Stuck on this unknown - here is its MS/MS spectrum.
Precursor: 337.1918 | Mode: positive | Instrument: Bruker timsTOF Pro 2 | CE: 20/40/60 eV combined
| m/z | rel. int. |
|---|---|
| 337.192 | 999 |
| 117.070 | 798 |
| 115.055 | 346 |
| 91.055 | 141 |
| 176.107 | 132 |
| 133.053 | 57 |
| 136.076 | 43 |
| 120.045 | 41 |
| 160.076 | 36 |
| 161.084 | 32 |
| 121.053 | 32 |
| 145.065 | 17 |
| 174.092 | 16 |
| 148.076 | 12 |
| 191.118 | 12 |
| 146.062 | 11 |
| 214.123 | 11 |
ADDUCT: [M+H]+
PRECURSOR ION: C21H25N2O2+
FORMULA: C21H24N2O2
RDBE: 11
SMILES: COc1ccccc1N1CCC(NC(=O)C2(c3ccccc3)CC2)C1
NAME: N-[1-(2-methoxyphenyl)pyrrolidin-3-yl]-1-phenylcyclopropane-1-carboxamide
